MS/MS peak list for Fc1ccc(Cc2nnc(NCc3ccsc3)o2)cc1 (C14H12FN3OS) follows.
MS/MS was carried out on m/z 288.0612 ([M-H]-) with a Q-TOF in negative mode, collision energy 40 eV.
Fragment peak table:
82.005 8 C2N3O-
82.996 22 C4H3S-
107.992 9
135.025 16
137.018 100
152.027 4
191.049 3
CCS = 172.1
